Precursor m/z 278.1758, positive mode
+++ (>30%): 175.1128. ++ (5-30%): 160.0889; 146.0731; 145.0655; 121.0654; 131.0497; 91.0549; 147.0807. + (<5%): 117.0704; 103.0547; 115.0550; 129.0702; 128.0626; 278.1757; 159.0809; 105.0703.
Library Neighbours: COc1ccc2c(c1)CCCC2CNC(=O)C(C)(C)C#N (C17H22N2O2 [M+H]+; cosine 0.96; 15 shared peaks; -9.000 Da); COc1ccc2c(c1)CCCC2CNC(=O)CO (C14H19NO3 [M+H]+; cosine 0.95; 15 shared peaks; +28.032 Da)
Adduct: [M+H]+
Neutral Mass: 277.1678
Candidate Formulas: C9H23N7OS (+0.2 ppm), C13H24FNO4 (-1.5 ppm), C16H23NO3 (+2.6 ppm); 9 CHNOPSFCl formulas within 10 ppm
Formula: C16H23NO3
Diagnostic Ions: 91.0549 = benzyl/tropylium
Smiles: COc1ccc2c(c1)CCCC2CNC(=O)C(C)OC
Name: 2-methoxy-N-[(6-methoxy-1,2,3,4-tetrahydronaphthalen-1-yl)methyl]propanamide
Instrument: Bruker timsTOF Pro 2
Collision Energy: 20/40/60 eV combined
Ccs: 162.9
